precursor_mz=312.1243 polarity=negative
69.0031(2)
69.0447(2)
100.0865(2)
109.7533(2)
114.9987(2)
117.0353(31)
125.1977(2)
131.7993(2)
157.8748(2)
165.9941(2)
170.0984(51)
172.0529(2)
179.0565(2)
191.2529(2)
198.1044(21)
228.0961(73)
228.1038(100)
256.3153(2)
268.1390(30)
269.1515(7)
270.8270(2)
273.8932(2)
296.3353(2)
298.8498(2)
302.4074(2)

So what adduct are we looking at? [M+HCOO]-. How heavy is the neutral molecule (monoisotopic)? 267.1271. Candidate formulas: C10H17N7S (-1.9 ppm), C7H15F2N7O2 (+2.1 ppm), C11H23Cl2N3 (-3.0 ppm), C14H18FNO3 (-3.6 ppm), C12H18ClN5 (+3.8 ppm); 19 CHNOPSFCl formulas within 10 ppm. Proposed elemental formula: C14H18FNO3. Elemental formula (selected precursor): C15H19FNO5-. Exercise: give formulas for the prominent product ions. 228.1038 C11H15FNO3-, 170.0984 C9H13FNO-. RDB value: 6. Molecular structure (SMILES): O=C(O)C1CCCN(CCOc2ccc(F)cc2)C1. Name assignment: 1-[2-(4-fluorophenoxy)ethyl]piperidine-3-carboxylic acid. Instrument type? Bruker timsTOF Pro 2. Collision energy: 40 eV. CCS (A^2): 201.5.
